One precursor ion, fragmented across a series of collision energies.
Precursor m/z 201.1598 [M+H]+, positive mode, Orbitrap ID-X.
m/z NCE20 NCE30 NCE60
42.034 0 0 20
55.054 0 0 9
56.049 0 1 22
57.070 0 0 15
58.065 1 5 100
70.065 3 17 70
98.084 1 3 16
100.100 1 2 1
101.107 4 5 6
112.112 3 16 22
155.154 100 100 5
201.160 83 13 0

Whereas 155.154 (C9H19N2+) is the most intense fragment under gentle conditions, 58.065 (C3H8N+) prevails under harsh ones.
1. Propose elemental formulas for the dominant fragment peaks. 155.154 C9H19N2+, 112.112 C7H14N+, 98.084 C5H10N2+, 70.065 C4H8N+, 58.065 C3H8N+, 57.070 C4H9+, 56.049 C3H6N+, 42.034 C2H4N+
2. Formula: C10H20N2O2
3. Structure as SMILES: CC(C)C(C(=O)O)N1CCN(C)CC1
